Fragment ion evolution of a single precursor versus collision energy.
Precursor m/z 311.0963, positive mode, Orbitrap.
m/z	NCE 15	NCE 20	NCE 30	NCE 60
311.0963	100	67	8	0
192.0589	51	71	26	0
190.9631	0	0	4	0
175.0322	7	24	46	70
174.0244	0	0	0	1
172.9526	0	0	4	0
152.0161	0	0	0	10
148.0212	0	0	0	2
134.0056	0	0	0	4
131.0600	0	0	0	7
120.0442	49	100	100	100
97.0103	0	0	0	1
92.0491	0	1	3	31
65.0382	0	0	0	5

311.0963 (C16H15N4OS+) is most intense at low collision energy but is overtaken by 120.0442 (C7H6NO+) at high collision energy.
adduct: [M+H]+
fragments: 192.0589 C9H10N3S+; 175.0322 C9H7N2S+; 120.0442 C7H6NO+; 92.0491 C6H6N+
formula: C16H14N4OS
smiles: O=C(Cc1cccnc1)NCc1nccnc1-c1ccsc1
